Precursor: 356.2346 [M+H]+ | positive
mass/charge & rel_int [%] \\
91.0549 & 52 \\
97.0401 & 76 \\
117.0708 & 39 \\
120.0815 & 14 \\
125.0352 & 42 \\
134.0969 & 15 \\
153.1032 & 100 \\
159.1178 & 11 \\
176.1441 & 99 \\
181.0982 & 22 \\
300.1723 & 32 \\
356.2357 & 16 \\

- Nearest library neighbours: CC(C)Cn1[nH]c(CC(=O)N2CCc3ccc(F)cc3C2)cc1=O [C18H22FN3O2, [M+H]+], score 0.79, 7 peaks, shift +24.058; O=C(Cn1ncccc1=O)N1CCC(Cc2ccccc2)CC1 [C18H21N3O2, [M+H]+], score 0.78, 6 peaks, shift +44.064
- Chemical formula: C21H29N3O2
- What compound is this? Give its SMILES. CC(C)Cn1[nH]c(CC(=O)N2CC(c3ccccc3)(C(C)C)C2)cc1=O
- Instrument: Bruker timsTOF Pro 2
- Which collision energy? 40 eV
- CCS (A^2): 195.5
